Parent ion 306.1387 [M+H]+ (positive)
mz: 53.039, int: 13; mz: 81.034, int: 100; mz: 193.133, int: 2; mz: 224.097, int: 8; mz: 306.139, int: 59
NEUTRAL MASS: 305.1310
CANDIDATE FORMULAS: C14H19N5OS (+1.3 ppm), C11H20FN5O2S (-2.5 ppm), C11H17F6N3 (-4.1 ppm), C19H16FN3 (-4.6 ppm); 15 CHNOPSFCl formulas within 5 ppm
FORMULA: C14H19N5OS
CLASS: Organoheterocyclic compounds > Triazines > Aminotriazines
SMILES: Nc1nc(CSCc2ccco2)nc(N2CCCCC2)n1
INSTRUMENT: Orbitrap ID-X
COLLISION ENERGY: NCE 20/30/45/60 merged
